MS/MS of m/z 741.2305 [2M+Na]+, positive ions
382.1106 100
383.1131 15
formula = C16H22FNO5S
instrument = Bruker timsTOF Pro 2
collision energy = 20 eV
ccs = 265.7
